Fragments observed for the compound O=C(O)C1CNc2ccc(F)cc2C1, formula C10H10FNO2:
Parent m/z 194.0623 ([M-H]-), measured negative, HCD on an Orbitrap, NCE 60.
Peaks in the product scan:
114.0344: 10
128.0500: 3
134.0406: 100
147.0483: 5
148.0562: 44
